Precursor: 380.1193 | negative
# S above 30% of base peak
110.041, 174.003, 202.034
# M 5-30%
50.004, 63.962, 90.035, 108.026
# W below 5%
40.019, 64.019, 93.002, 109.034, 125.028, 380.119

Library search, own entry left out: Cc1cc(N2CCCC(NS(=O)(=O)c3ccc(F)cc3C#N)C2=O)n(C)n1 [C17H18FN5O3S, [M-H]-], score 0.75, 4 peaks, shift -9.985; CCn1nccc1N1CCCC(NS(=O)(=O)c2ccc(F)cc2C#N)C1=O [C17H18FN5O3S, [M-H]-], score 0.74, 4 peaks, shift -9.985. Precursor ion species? [M-H]-. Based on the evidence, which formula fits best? C16H20FN5O3S. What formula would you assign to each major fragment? 174.003 C6H5FNO2S-; 110.041 C6H5FN-; 108.026 C6H3FN-; 93.002 C2H5O2S-; 90.035 C6H4N-; 63.962 O2S-; 50.004 C3N-. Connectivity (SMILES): c1(C)nc2n(n1)CCCC2NC(=O)Nc1ccc(F)cc1S(=O)(=O)CC. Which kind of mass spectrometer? Orbitrap ID-X, MSn scans merged into one pseudo-MS2. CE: stepped or merged NCE 15/20/40/60.
